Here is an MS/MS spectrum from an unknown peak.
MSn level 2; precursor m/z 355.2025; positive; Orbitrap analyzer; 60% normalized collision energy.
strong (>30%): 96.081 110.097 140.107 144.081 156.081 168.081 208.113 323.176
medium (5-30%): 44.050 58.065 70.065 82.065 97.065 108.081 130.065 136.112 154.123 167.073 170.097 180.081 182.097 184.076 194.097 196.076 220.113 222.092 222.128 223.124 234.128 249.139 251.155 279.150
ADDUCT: [M+H]+
PRECURSOR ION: C21H27N2O3+
NEUTRAL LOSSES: CH4O (methanol) to 323.176
FORMULA: C21H26N2O3
CLASS: Alkaloids and derivatives / Aspidospermatan-type alkaloids
NP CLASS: Alkaloids > Tryptophan alkaloids
NAME: Minovincinine
SMILES: COC(=O)C1=C2Nc3ccccc3C23CCN2CCCC(C(C)O)(C1)C23
